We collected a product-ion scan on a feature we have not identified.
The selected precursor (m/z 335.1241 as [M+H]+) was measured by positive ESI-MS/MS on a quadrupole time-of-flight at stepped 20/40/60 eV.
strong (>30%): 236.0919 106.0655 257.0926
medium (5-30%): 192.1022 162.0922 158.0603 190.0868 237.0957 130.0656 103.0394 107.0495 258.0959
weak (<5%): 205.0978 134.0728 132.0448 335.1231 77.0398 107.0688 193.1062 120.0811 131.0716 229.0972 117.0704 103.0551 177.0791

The [M+H]+ assignment implies a neutral mass of 335.1241 - 1.0073 = 334.1168 Da.
Within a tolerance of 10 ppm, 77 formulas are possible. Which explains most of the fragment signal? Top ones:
C16H18N2O6 +1.0 ppm, 91%
C14H20F2N2O3S +1.7 ppm, 93%
C10H19N6O5P +4.1 ppm, 94%
Fragment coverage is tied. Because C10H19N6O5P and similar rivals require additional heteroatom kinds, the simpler C16H18N2O6 is chosen (+1.0 ppm; RDBE 9).
Observed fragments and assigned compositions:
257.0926 C14H13N2O3+, loss of C2H6O3
236.0919 C12H14NO4+, loss of C4H5NO2
192.1022 C11H14NO2+, loss of C5H5NO4
162.0922 C10H12NO+, loss of C6H7NO5
106.0655 C7H8N+, loss of C9H11NO6
The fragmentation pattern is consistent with OC(=O)C(C)(OC)C(=O)Nc1ccc(CN2C(=O)CCC2=O)cc1, formula C16H18N2O6.
